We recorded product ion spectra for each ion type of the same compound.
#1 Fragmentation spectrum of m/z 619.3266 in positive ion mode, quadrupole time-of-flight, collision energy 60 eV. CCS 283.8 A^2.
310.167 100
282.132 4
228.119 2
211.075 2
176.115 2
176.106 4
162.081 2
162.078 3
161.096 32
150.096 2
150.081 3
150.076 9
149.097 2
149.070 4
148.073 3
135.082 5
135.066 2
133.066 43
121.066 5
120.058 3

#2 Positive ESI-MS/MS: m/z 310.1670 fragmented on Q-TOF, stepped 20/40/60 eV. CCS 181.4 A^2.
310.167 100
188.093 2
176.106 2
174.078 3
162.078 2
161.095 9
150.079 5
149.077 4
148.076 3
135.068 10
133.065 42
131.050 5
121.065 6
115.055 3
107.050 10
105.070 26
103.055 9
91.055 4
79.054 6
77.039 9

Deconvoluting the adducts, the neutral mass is 309.1597 from 619.3266 as [2M+H]+, 309.1597 from 310.1670 as [M+H]+.
Formula: C17H19N5O
Fragments: from the [M+H]+ precursor, 135.068 C6H7N4+, 133.065 C9H9O+, 107.050 C7H7O+, 105.070 C8H9+, 77.039 C6H5+
Smiles: CCOc1ccc(C2CC2Nc2ccc3nnc(C)n3n2)cc1
